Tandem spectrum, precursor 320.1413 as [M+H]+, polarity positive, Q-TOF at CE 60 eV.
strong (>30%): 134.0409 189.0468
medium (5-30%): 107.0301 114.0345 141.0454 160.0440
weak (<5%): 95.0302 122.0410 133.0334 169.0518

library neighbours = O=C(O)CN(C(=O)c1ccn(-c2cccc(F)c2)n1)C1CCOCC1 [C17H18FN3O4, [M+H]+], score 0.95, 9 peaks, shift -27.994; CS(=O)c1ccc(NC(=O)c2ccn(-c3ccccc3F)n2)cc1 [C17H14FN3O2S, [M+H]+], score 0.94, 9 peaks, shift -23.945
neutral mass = 319.1332
formula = C16H18FN3O3
groups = amide, alcohol, benzene ring, pyrazole, aryl fluoride
smiles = O=C(NC1(CO)CCOCC1)c1ccn(-c2cccc(F)c2)n1
